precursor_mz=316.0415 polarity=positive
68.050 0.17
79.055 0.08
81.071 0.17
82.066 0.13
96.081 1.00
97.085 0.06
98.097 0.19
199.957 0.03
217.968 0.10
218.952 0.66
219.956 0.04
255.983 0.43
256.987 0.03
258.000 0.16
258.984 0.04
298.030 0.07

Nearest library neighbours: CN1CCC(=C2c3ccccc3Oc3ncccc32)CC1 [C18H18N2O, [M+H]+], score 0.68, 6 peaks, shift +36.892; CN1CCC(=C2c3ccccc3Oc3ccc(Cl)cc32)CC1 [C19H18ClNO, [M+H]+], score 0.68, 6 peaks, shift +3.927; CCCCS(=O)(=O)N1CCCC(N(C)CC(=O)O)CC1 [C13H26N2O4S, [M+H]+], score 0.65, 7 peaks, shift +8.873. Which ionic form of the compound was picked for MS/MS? [M+H]+. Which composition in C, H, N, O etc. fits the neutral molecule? C13H14ClNO4S. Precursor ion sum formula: C13H15ClNO4S+. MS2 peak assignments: 255.983 C10H7ClNO3S+, 218.952 C7H4ClO4S+, 98.097 C6H12N+, 96.081 C6H10N+, 81.071 C6H9+. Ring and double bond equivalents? 7. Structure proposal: C=CCN(C1CC1)S(=O)(=O)c1cc(Cl)ccc1C(=O)O. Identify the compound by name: 4-chloro-2-[cyclopropyl(prop-2-en-1-yl)sulfamoyl]benzoic acid. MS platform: Bruker timsTOF Pro 2. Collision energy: 20 eV. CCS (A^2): 159.8.
